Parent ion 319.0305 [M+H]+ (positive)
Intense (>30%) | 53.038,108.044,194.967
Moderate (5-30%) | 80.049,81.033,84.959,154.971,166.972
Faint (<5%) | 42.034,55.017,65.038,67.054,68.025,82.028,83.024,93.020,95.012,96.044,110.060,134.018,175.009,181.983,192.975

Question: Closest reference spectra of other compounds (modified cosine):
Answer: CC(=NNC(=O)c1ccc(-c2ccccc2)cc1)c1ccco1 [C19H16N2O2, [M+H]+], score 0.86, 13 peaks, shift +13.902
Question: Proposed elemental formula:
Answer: C15H11ClN2O2S
Question: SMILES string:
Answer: c12ccccc1sc(C(=O)NN=C(C)c1ccco1)c2Cl
Question: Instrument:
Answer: Orbitrap ID-X
Question: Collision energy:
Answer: 60% (normalized)
